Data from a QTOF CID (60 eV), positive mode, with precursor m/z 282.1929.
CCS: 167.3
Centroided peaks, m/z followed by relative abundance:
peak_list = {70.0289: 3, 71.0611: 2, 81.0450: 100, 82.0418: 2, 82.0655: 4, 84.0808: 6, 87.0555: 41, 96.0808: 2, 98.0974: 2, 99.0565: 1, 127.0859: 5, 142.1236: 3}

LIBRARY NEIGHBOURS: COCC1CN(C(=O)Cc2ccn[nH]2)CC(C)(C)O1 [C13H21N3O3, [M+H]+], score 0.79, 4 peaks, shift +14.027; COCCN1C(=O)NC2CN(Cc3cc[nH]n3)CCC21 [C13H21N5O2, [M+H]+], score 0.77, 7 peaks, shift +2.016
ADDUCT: [M+H]+
FORMULA: C13H23N5O2
FRAGMENTS: 127.0859 C6H11N2O+, 87.0555 C3H7N2O+, 84.0808 C5H10N+, 82.0655 C5H8N+, 81.0450 C4H5N2+
SMILES: c1c[nH]nc1CNC(=O)NCCN1CC(C)OC(C)C1
NAME: 1-[2-(2,6-dimethylmorpholin-4-yl)ethyl]-3-[(1H-pyrazol-3-yl)methyl]urea
